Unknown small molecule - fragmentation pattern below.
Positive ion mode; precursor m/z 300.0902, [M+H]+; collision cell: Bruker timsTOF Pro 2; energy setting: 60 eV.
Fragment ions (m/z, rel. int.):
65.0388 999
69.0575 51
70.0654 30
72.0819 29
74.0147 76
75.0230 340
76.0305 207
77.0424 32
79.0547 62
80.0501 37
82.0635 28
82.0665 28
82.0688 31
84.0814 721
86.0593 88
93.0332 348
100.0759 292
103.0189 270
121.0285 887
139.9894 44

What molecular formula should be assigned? C13H17NO5S
Structure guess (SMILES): CCC1CN(S(=O)(=O)c2cccc(C(=O)O)c2)CCO1
